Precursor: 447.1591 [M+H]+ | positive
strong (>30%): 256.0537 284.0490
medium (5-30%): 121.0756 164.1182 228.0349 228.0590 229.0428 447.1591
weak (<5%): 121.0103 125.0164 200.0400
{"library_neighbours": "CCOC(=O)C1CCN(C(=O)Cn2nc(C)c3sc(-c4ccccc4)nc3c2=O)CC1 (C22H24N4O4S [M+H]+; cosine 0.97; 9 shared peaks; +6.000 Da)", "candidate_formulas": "C11H22F3N10O4P (+0.7 ppm), C14H26Cl2F2N8O2 (-1.3 ppm), C23H22N6O2S (-1.5 ppm), C20H28FO8P (+2.8 ppm), C16H29Cl2FN4O5 (+4.3 ppm); 127 CHNOPSFCl formulas within 5 ppm", "formula": "C23H22N6O2S", "fragments": "284.0490 C14H10N3O2S+, 256.0537 C13H10N3OS+, 164.1182 C9H14N3+", "smiles": "Cc1nn(CC(=O)N2CCN(c3ccccn3)CC2)c(=O)c2nc(-c3ccccc3)sc12", "name": "7-METHYL-5-{2-OXO-2-[4-(PYRIDIN-2-YL)PIPERAZIN-1-YL]ETHYL}-2-PHENYL-4H,5H-[1,3]THIAZOLO[4,5-D]PYRIDAZIN-4-ONE", "instrument": "Orbitrap ID-X", "collision_energy": "stepped or merged NCE 20/30/60"}
